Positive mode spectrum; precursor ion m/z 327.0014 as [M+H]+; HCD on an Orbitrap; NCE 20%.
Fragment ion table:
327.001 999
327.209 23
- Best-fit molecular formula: C17H11BrO2
